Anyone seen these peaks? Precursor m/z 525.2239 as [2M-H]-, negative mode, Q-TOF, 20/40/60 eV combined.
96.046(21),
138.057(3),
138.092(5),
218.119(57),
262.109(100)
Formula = C14H17NO4
Fragments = 262.109 C14H16NO4-, 218.119 C13H16NO2-, 138.092 C8H12NO-, 96.046 C5H6NO-
Groups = carboxylic acid; amide; furan
Smiles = C1CCC=C(CC(=O)NCc2ccc(C(=O)O)o2)C1
